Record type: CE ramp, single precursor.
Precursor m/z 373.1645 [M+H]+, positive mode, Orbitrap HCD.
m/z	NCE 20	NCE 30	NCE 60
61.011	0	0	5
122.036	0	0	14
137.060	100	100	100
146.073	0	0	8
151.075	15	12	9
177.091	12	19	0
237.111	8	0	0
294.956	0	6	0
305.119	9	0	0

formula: C21H24O6
class: Furanoid lignans / Tetrahydrofuran lignans
np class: Shikimates and Phenylpropanoids > Lignans > Dibenzylbutyrolactone lignans
smiles: COc1cc(CC2C(=O)OCC2Cc2ccc(OC)c(OC)c2)ccc1O
name: Arctigenin
